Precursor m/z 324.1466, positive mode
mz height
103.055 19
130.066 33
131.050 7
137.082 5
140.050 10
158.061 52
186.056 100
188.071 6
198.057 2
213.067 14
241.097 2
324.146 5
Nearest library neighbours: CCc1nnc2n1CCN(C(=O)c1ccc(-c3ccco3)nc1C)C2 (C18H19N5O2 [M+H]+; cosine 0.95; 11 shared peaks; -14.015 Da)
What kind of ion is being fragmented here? [M+H]+
If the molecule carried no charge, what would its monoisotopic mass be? 323.1382
What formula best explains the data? C17H17N5O2
Give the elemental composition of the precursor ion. C17H18N5O2+
Propose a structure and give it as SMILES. Cc1nc(-c2ccco2)ccc1C(=O)N1CCn2c(C)nnc2C1
Instrument: Bruker timsTOF Pro 2
Energy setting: 40 eV
